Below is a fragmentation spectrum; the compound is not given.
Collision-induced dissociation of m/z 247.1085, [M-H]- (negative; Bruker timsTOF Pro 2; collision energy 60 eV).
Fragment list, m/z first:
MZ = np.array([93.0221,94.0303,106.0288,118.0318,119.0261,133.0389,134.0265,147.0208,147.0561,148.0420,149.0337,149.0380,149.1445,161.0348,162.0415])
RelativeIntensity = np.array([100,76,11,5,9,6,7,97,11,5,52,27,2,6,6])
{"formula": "C13H16N2O3", "smiles": "C=CCOC1CCN(C(=O)c2cncc(O)c2)C1"}
